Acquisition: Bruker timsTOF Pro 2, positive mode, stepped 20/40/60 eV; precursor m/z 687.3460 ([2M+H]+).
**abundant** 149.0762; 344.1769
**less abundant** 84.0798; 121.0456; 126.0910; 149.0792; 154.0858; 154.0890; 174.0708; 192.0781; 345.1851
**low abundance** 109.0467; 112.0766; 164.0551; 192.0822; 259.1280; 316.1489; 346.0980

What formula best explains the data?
C19H22FN3O2
Can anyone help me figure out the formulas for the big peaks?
344.1769 C19H23FN3O2+, 149.0762 C10H10F+, 126.0910 C7H12NO+, 112.0766 C6H10NO+, 84.0798 C5H10N+
Characteristic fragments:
84.0798 = tetrahydropyridinium (piperidine type)
Note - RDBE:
10
Please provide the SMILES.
CC(=O)N1CCCC(c2nc(C3(c4ccc(F)cc4)CCC3)no2)C1
